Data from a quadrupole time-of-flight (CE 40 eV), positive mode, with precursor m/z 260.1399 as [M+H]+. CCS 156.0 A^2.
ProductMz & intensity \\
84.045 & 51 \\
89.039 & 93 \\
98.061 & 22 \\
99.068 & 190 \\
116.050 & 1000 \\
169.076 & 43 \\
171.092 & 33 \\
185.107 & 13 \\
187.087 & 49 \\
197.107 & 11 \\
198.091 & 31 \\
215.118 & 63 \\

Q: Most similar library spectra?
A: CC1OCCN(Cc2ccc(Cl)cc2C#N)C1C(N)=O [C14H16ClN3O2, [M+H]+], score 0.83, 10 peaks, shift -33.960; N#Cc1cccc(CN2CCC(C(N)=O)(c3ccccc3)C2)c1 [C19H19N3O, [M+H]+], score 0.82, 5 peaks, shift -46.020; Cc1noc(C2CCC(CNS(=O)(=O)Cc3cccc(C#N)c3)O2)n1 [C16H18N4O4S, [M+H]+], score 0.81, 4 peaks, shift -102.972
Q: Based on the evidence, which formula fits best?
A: C14H17N3O2
Q: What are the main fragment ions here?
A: 215.118 C13H15N2O+; 116.050 C8H6N+; 99.068 C5H9NO+; 89.039 C7H5+; 84.045 C4H6NO+
Q: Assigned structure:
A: CC1OCCN(Cc2ccccc2C#N)C1C(N)=O
